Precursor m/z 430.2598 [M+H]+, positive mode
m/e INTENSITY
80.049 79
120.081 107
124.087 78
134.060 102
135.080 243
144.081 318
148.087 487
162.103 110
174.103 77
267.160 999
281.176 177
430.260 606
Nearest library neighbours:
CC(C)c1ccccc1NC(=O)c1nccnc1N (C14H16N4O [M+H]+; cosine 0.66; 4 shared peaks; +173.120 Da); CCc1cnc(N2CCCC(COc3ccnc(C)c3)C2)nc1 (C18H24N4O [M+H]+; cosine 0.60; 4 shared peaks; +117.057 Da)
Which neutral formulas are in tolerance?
C26H31N5O (-0.8 ppm), C15H33F2N7O5 (+3.3 ppm), C15H34ClF2N9O (-4.1 ppm); 30 CHNOPSFCl formulas within 5 ppm
Based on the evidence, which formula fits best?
C26H31N5O
What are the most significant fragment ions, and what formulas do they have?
281.176 C17H21N4+, 267.160 C16H19N4+, 162.103 C9H12N3+, 148.087 C8H10N3+, 144.081 C10H10N+, 135.080 C9H11O+, 134.060 C8H8NO+, 120.081 C8H10N+
How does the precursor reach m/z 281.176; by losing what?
C9H11NO
Annotated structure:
CCOc1cccc(CN2CCc3nc(N4CCN(c5ccccc5)CC4)ncc3C2)c1
State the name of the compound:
1-{6-[(3-ETHOXYPHENYL)METHYL]-5H,6H,7H,8H-PYRIDO[4,3-D]PYRIMIDIN-2-YL}-4-PHENYLPIPERAZINE
MS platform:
Orbitrap ID-X, MSn scans merged into one pseudo-MS2
Which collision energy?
stepped or merged NCE 20/30/40/60
